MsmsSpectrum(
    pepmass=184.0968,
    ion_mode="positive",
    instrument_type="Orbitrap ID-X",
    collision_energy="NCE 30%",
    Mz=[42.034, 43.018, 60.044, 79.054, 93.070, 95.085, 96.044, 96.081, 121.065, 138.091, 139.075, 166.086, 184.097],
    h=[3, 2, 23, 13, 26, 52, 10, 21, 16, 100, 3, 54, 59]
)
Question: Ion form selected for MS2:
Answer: [M+H]+
Question: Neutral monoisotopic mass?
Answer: 183.0895
Question: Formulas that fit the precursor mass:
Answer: C9H13NO3 (-0.1 ppm), C7H15F2NS (+1.1 ppm), C4H14ClN5O (+4.6 ppm)
Question: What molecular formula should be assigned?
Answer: C9H13NO3
Question: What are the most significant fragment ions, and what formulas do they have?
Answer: 166.086 C9H12NO2+; 138.091 C8H12NO+; 121.065 C8H9O+; 96.081 C6H10N+; 95.085 C7H11+; 93.070 C7H9+; 79.054 C6H7+; 60.044 C2H6NO+
Question: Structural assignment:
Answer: O=C1CC2CCC(C(=O)O)CC2N1
